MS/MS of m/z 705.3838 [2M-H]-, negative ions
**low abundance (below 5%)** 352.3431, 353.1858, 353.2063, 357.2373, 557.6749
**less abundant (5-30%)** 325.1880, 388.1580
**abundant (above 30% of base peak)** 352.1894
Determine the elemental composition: C18H23N7O. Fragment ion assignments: 352.1894 C18H22N7O-. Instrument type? Bruker timsTOF Pro 2. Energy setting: 20 eV. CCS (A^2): 271.4.
